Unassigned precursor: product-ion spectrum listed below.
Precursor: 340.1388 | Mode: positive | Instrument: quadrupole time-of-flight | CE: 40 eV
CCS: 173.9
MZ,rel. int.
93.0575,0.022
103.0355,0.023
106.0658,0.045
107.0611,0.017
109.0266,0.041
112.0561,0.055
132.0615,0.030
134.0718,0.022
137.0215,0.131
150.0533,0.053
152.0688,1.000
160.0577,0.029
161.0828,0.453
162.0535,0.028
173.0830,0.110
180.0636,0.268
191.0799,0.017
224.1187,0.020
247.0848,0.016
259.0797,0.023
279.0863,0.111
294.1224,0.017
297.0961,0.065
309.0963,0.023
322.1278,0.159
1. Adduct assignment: [M+H]+
2. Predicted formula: C15H16F3N5O
3. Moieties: amide; tertiary amine; pyridine; pyrrolidine; pyrazole; trifluoromethyl
4. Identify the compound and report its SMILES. CN1CC(C(=O)Nc2c[nH]nc2-c2ccccn2)C(C(F)(F)F)C1
5. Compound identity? (3S,4S)-1-methyl-N-[3-(pyridin-2-yl)-1H-pyrazol-4-yl]-4-(trifluoromethyl)pyrrolidine-3-carboxamide
